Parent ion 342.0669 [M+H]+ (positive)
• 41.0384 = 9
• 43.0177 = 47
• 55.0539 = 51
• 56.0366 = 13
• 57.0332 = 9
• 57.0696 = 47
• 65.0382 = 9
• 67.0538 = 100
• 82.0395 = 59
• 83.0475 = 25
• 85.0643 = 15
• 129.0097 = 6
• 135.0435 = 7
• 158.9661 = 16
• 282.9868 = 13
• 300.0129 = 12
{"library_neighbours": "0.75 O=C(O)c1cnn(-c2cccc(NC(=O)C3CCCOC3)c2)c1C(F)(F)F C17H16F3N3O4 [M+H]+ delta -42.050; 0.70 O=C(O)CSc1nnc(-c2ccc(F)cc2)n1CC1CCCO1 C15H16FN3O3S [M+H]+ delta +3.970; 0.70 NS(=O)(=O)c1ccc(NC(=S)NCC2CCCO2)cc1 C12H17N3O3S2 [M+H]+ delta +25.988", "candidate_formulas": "C9H17Cl2N7OS (+1.1 ppm), C14H16ClN3O3S (-1.4 ppm), C13H8FN9S (-3.3 ppm), C22H12ClNO (-3.3 ppm); 56 CHNOPSFCl formulas within 5 ppm", "formula": "C14H16ClN3O3S", "fragments": "82.0395 C3H4N3+, 67.0538 C5H7+, 57.0696 C4H9+, 55.0539 C4H7+, 43.0177 C2H3O+", "diagnostic_ions": "57.0696 = butyl cation", "smiles": "O=S(=O)(Nc1cnn(C2CCOCC2)c1)c1cccc(Cl)c1", "instrument": "Orbitrap ID-X", "collision_energy": "NCE 60"}
